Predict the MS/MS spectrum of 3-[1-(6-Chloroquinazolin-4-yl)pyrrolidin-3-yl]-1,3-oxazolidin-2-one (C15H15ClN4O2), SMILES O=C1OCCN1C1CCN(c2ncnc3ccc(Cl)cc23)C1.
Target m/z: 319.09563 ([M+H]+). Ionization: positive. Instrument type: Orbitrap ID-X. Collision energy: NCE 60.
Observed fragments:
strong (>30%): 192.03211 215.03704 232.06366
medium (5-30%): 68.04923 165.02141 180.03221 204.03219 205.05263 291.06450 319.09573
weak (<5%): 70.06490 157.06321 163.00559 169.07592 170.08380 189.02124 203.03678 220.02737 264.05350
